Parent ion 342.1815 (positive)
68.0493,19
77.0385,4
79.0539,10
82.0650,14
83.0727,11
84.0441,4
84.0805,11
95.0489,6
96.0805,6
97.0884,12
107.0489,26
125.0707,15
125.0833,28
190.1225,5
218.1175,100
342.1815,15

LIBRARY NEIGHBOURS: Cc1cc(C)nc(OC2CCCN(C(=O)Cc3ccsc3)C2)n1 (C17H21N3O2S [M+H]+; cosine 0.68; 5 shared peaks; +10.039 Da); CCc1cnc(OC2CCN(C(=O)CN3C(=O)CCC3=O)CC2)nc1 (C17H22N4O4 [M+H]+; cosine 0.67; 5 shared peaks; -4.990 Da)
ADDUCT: [M+H]+
NEUTRAL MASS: 341.1739
CANDIDATE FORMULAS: C19H23N3O3 (+0.8 ppm), C14H26F3N3OS (-1.9 ppm), C14H24ClN7O (+3.3 ppm), C13H24N7O2P (+3.9 ppm); 21 CHNOPSFCl formulas within 5 ppm
FORMULA: C19H23N3O3
FRAGMENTS: 218.1175 C13H16NO2+, 125.0833 C7H11NO+, 125.0707 C6H9N2O+, 107.0489 C7H7O+, 68.0493 C4H6N+
DIAGNOSTIC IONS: 84.0805 = tetrahydropyridinium (piperidine type)
SMILES: Cc1cc(OC2CCCN(C(=O)COc3ccccc3)C2)nc(C)n1
INSTRUMENT: Orbitrap ID-X, MSn scans merged into one pseudo-MS2
COLLISION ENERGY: merged NCE 15/20/40/60
